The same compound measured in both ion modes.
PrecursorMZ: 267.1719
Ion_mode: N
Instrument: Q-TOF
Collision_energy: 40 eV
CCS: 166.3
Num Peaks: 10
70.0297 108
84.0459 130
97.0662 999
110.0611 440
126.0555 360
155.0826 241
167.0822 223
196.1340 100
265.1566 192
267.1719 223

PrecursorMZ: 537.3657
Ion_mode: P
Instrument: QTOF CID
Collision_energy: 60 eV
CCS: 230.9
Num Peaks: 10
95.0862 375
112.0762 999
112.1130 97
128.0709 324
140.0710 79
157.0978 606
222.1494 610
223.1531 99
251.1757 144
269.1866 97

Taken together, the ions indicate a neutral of 268.1792 from 267.1719 as [M-H]-; 268.1792 from 537.3657 as [2M+H]+.
- Give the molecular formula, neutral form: C14H24N2O3
- Interpreted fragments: from the [M-H]- precursor, 167.0822 C8H11N2O2-, 155.0826 C7H11N2O2-, 126.0555 C6H8NO2-, 110.0611 C6H8NO-, 97.0662 C6H9O-
- Assigned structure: C1CCC(CO)(CNC(=O)C2(C)CCC(=O)NC2)C1
